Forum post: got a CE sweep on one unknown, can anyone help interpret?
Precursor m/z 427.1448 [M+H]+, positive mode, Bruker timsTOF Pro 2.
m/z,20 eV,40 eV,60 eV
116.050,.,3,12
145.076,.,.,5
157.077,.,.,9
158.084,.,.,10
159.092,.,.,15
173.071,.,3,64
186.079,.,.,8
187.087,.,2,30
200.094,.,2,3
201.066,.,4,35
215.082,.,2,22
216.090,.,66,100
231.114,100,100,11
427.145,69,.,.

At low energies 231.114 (C13H15N2O2+) dominates the spectrum; 216.090 (C12H12N2O2+) does so at high energies.
- What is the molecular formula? C21H22N4O4S
- Structure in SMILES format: COc1cc(OC)cc(C(NS(=O)(=O)Cc2ccc(C#N)cc2)c2nccn2C)c1
